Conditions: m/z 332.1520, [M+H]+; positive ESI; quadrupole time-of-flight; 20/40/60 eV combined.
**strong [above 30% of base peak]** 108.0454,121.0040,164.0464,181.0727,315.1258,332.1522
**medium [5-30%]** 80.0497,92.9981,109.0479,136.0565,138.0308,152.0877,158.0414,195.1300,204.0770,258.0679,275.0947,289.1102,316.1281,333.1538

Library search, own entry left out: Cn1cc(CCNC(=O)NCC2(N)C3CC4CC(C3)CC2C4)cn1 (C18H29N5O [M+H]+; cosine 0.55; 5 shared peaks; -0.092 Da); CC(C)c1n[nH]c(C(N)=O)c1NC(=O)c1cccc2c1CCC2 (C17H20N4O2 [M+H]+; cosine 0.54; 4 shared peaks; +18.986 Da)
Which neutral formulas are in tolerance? C16H18FN5O2 (+0.8 ppm), C10H24Cl2FN7 (-2.1 ppm), C14H23FN3O3P (-4.2 ppm), C12H24ClF2N3O3 (-8.2 ppm); 42 CHNOPSFCl formulas within 10 ppm
Molecular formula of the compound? C16H18FN5O2
Which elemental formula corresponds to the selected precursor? C16H19FN5O2+
Which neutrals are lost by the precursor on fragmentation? H3N (ammonia) to 315.1258
Output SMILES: c1c(F)cccc1N1CCN(C(=O)c2cc(C(N)=O)[nH]n2)C(C)C1
Identify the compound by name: 3-[4-(3-fluorophenyl)-2-methylpiperazine-1-carbonyl]-1H-pyrazole-5-carboxamide
